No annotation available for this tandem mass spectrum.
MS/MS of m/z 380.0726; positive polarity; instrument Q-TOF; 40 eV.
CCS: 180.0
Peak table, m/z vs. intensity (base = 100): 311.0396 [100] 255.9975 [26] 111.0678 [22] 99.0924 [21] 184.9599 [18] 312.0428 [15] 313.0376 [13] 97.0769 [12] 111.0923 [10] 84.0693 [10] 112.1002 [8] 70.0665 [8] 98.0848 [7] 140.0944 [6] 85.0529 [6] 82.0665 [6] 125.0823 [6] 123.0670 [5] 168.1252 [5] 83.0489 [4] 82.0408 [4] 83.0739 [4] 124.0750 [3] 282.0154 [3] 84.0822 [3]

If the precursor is [M+H]+, then M = 380.0726 - 1.0073 = 379.0653 Da.
Elemental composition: C15H18BrN5O2, +2.5 ppm, RDBE 9.
MS2 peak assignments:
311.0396 C13H16BrN2O2+, loss of C2H3N3
255.9975 C10H11BrNO2+, loss of C5H8N4
184.9599 C7H6BrO+, loss of C8H13N5O
111.0678 C4H7N4+, loss of C11H12BrNO2
99.0924 C5H11N2+, loss of C10H8BrN3O2
Here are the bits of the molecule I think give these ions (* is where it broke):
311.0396 *CN1CCN(C(=O)COc2ccc(Br)cc2)CC1
184.9599 *COc1ccc(Br)cc1
99.0924 *CN1CCN(*)CC1
So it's O=C(COc1ccc(Br)cc1)N1CCN(Cc2nc[nH]n2)CC1, which fits C15H18BrN5O2.
